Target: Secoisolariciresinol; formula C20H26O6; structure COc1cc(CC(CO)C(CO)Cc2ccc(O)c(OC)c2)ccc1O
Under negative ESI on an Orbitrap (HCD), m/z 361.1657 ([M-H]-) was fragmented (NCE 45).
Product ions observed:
[109.0289 13] [C6H5O2-]  [121.0288 31] [C7H5O2-]  [122.0366 57] [C7H6O2-]  [123.0444 6] [C7H7O2-]  [135.0444 5] [C8H7O2-]  [136.0523 7] [C8H8O2-]
[147.0444 9] [C9H7O2-]  [165.0548 100] [C9H9O3-]  [179.0705 32] [C10H11O3-]  [315.1231 10] [C18H19O5-]  [346.1415 13] [C19H22O6-]  [361.1647 12] [C20H25O6-]
